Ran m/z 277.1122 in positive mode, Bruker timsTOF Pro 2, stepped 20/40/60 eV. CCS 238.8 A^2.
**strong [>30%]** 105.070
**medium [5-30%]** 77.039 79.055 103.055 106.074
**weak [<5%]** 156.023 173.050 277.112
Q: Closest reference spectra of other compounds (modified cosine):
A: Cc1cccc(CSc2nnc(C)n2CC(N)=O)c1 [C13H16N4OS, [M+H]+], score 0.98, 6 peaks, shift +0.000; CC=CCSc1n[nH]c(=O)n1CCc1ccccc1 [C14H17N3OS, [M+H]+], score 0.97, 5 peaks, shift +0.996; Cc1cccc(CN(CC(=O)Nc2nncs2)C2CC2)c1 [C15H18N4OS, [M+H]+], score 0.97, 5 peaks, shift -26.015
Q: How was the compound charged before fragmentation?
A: [M+H]+
Q: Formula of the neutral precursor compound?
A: C13H16N4OS
Q: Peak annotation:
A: 105.070 C8H9+; 103.055 C8H7+; 79.055 C6H7+; 77.039 C6H5+
Q: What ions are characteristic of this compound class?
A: 77.039 = phenyl
Q: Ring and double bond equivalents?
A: 8
Q: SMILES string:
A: Cc1ccccc1CSc1nnc(C)n1CC(N)=O
